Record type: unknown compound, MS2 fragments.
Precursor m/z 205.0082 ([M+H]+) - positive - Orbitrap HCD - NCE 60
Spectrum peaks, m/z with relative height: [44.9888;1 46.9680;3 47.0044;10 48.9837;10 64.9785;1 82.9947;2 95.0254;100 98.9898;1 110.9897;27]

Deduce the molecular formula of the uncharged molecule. C7H9O3PS
In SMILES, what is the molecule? c1(C(=O)O)ccc(P(C)(C)=O)s1
